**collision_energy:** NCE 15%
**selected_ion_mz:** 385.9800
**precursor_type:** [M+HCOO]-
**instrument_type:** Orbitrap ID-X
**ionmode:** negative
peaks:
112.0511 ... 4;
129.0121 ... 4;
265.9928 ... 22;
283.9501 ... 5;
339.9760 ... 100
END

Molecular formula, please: C12H12BrN3O2S
Which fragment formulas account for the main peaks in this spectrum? 339.9760 C12H11BrN3O2S-; 129.0121 C4H5N2OS-
Compute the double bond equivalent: 8
Name: N-(3-bromophenyl)-2-[(5-ethyl-1,3,4-oxadiazol-2-yl)sulfanyl]acetamide
SMILES: CCc1nnc(SCC(=O)Nc2cccc(Br)c2)o1
